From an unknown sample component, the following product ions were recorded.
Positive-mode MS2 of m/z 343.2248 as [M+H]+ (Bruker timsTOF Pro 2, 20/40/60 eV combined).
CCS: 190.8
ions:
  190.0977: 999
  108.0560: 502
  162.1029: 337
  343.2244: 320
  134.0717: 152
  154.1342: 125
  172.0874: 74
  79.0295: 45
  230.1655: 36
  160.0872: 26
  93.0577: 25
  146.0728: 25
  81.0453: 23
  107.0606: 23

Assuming [M+H]+, what neutral mass results? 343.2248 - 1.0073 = 342.2175 Da.
How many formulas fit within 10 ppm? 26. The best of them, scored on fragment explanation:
C15H27FN6O2 -1.3 ppm, 53%
C20H29F3O +1.4 ppm, 92%
C18H26N6O +2.1 ppm, 100%
C22H30O3 -5.8 ppm, 95%
C18H31FN2OS +10.0 ppm, 55%
C22H30O3 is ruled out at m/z 79.0295, a fragment that C18H26N6O explains as C4H3N2+.
C18H26N6O is favoured by the fragmentation data (+2.1 ppm; RDBE 9).
Fragment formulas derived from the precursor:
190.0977 C10H12N3O+, loss of C8H15N3
162.1029 C9H12N3+, loss of C9H15N3O
154.1342 C8H16N3+, loss of C10H11N3O
134.0717 C7H8N3+, loss of C11H19N3O
108.0560 C5H6N3+, loss of C13H21N3O
Fragment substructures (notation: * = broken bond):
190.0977 *C(=O)C1CCN(c2cnccn2)CC1
162.1029 *C1CCN(c2cnccn2)CC1
154.1342 *Nc1cc(CC(C)(C)C)n[nH]1
Answer: C18H26N6O, CC(C)(C)Cc1cc(NC(=O)C2CCN(c3cnccn3)CC2)[nH]n1
